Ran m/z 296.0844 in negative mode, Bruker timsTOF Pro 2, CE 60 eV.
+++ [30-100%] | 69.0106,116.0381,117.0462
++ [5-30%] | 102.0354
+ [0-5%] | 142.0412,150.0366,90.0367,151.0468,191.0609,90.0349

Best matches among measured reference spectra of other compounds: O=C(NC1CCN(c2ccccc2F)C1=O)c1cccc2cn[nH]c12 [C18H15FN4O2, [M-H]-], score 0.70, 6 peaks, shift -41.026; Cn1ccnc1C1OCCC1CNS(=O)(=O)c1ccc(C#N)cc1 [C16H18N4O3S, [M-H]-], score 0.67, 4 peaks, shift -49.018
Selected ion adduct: [M-H]-
State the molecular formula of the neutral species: C16H12FN3O2
Write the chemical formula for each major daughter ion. 142.0412 C8H4N3-; 117.0462 C7H5N2-; 116.0381 C7H4N2-; 102.0354 C7H4N-; 69.0106 C2HN2O-
What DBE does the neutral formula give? 12
Suggested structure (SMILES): Cc1ccc(F)cc1NC(=O)c1cccc(-c2ncon2)c1
